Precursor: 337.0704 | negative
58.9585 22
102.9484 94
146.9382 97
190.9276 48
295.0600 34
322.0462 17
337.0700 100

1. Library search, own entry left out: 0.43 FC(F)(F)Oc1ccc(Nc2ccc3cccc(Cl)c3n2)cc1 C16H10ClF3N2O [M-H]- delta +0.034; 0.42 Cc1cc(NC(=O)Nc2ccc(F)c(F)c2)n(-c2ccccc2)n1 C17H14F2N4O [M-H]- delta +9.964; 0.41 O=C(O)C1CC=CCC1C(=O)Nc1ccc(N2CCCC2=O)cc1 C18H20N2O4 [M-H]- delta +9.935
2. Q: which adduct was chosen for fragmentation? [M-H]-
3. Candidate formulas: C20H15FO2S (0.0 ppm), C19H14O6 (-4.0 ppm), C10H16FN4O6P (-4.4 ppm); 56 CHNOPSFCl formulas within 5 ppm
4. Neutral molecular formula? C19H14O6
5. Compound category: Phenylpropanoids and polyketides / Angucyclines
6. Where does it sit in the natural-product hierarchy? Polyketides / Polycyclic aromatic polyketides / Angucyclines
7. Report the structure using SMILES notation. CC1(O)CC(=O)c2c(cc(O)c3c2C(=O)c2cccc(O)c2C3=O)C1
8. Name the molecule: Rabelomycin
9. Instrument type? Orbitrap ID-X
10. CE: stepped or merged NCE 20/45/60
